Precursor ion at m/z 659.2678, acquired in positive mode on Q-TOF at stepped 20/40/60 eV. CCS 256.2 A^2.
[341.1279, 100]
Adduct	[2M+Na]+
Formula	C17H19FN2O3
